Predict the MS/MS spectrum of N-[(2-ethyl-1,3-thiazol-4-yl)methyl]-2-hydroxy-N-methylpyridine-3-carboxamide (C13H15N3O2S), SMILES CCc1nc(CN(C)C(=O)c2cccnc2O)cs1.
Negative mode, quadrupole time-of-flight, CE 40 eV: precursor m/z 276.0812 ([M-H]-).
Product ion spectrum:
ms2 <- data.frame(mzs = c(87.0277, 88.0234, 93.0224, 94.0305, 100.0228, 121.0170, 125.0169, 136.0398, 140.0412, 145.0418, 148.0273, 151.0514, 155.0649, 159.0558, 169.0415, 186.0664, 203.0289, 229.0422, 243.0470, 276.0807),
  intensities = c(29, 29, 36, 94, 5, 14, 9, 6, 30, 3, 7, 100, 92, 3, 12, 3, 7, 3, 4, 5),
  label = c(NA, NA, "C5H3NO-", "C5H4NO-", "C4H6NS-", "C6H3NO2-", "C5H5N2S-", "C7H6NO2-", "C6H8N2S-", "C8H5N2O-", "C7H4N2O2-", "C7H7N2O2-", "C7H11N2S-", NA, NA, NA, NA, "C12H9N2OS-", "C12H9N3OS-", "C13H14N3O2S-"))
